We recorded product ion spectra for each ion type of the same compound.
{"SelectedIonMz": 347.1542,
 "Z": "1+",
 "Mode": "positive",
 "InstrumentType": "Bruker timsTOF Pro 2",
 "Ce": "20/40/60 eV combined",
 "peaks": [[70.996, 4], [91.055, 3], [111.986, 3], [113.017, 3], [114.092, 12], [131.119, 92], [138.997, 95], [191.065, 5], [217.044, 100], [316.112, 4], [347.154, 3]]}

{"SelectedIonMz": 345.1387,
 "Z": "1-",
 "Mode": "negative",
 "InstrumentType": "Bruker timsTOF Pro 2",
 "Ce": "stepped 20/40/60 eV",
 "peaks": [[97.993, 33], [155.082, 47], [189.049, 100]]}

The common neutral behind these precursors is 346.1469 from 347.1542 as [M+H]+, 346.1460 from 345.1387 as [M-H]-.
Candidate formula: C17H22N4O2S. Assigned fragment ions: from the [M-H]- precursor, 189.049 C10H9N2S-, 155.082 C7H11N2O2-, 97.993 C3H2N2S-. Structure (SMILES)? CNC(=O)C(C)(C)CNC(=O)Nc1nc(Cc2ccccc2)cs1. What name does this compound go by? 3-{[(4-benzyl-1,3-thiazol-2-yl)carbamoyl]amino}-N,2,2-trimethylpropanamide.
